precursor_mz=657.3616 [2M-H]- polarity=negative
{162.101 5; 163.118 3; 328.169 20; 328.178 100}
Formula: C17H23N5O2
Fragments: 328.178 C17H22N5O2-
Smiles: COCc1n[nH]c(C2CN(C(=O)c3ccn(C)c3)CC2C2CC2)n1
Instrument: Bruker timsTOF Pro 2
Collision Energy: 60 eV
Ccs: 286.2
